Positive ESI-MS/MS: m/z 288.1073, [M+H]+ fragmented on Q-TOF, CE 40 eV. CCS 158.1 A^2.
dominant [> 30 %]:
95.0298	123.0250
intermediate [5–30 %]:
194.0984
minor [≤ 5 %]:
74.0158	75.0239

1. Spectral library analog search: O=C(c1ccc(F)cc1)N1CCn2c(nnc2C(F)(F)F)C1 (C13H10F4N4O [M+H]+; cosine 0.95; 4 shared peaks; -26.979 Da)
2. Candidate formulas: C13H16ClF2N3 (-0.2 ppm), C8H22ClN5S2 (-1.7 ppm), C13H18FNO3S (+3.1 ppm), C11H20F3NS2 (+3.8 ppm), C9H17N7S2 (+4.7 ppm); 28 CHNOPSFCl formulas within 10 ppm
3. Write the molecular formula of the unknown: C13H18FNO3S
4. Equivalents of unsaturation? 5
5. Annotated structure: CCS(=O)(=O)CC(C)N(C)C(=O)c1cccc(F)c1
